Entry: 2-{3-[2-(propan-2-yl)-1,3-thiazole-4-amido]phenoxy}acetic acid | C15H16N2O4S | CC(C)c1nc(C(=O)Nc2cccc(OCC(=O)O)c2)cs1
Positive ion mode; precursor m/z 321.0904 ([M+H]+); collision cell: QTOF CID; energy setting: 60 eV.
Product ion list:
154.034 100 C7H8NOS+
83.991 100 C3H2NS+
126.038 41 C6H8NS+
84.975 12
109.011 6 C6H5S+
82.066 5 C5H8N+
136.023 5 C7H6NS+
92.050 4 C6H6N+
Ion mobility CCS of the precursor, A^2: 170.8
